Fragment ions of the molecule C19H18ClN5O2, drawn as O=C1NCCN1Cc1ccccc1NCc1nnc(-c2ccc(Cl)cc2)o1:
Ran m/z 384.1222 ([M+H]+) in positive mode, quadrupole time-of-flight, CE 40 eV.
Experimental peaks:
91.0553=18 = C7H7+
99.0564=21 = C4H7N2O+
106.0659=4 = C7H8N+
117.0585=3 = C8H7N+
118.0661=100 = C8H8N+
120.0819=15 = C8H10N+
137.0157=4
138.9957=11
181.0177=25 = C8H6ClN2O+
193.0170=3 = C9H6ClN2O+
204.1134=8 = C11H14N3O+
298.0761=4 = C16H13ClN3O+
